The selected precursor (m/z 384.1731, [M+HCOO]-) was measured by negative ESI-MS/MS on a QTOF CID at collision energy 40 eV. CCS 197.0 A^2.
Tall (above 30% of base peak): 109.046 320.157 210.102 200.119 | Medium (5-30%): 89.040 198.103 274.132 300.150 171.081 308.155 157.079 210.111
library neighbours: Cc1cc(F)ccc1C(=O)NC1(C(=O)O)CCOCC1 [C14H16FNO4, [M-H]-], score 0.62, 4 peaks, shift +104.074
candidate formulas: C20H22FN3O (+0.6 ppm), C20H25N3S (-6.0 ppm), C15H28F2NO3P (-7.6 ppm); 31 CHNOPSFCl formulas within 10 ppm
formula: C20H22FN3O
fragments: 320.157 C20H19FN3-, 308.155 C19H19FN3-, 300.150 C20H18N3-, 210.102 C13H12N3-, 200.119 C12H14N3-, 198.103 C12H12N3-, 109.046 C7H6F-
smiles: Cc1ccccc1-c1cc(NCc2cccc(C)c2F)n(CCO)n1
